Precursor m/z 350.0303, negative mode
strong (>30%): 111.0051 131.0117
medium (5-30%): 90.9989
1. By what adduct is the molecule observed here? [M-H]-
2. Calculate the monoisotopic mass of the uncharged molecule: 351.0386
3. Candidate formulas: C16H9ClF3N3O (-3.0 ppm), C9H16F2NO7PS (+6.4 ppm), C10H13F4NO6S (-6.8 ppm), C19H7F2NO4 (+9.3 ppm); 115 CHNOPSFCl formulas within 10 ppm
4. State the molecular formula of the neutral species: C16H9ClF3N3O
5. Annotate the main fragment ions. 131.0117 C6H2F3-; 111.0051 C6HF2-; 90.9989 C6F-
6. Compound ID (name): N-[1-(4-chlorophenyl)-1H-pyrazol-5-yl]-2,4,6-trifluorobenzamide
7. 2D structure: O=C(Nc1ccnn1-c1ccc(Cl)cc1)c1c(F)cc(F)cc1F
8. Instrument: Bruker timsTOF Pro 2
9. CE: 40 eV
10. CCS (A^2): 173.4
